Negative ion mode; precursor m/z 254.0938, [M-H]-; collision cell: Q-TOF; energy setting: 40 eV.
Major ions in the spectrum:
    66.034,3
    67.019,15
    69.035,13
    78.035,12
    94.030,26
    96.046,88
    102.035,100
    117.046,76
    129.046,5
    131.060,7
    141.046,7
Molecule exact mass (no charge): 255.1008. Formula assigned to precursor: C14H12N3O2-. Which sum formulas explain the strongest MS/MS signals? 117.046 C7H5N2-, 102.035 C7H4N-, 96.046 C5H6NO-. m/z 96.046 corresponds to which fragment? C5H6NO-. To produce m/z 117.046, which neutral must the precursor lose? C7H7NO2. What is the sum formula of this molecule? C14H13N3O2. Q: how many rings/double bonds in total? 10. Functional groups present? amide, aniline nitrogen, nitrile, benzene ring, furan. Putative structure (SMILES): N#Cc1cccc(NCC(=O)NCc2ccco2)c1. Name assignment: 2-[(3-cyanophenyl)amino]-N-[(furan-2-yl)methyl]acetamide.
